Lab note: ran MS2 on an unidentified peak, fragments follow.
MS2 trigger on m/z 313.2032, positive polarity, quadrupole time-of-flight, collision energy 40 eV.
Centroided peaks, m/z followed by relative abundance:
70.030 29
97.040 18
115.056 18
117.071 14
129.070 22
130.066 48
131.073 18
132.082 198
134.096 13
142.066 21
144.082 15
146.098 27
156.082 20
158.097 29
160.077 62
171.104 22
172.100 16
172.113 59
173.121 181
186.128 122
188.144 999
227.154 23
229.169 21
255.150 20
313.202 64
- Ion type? [M+H]+
- Molecular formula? C18H24N4O
- Predicted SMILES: CCn1nncc1C(=O)N1CCc2ccc(C(C)(C)C)cc2C1
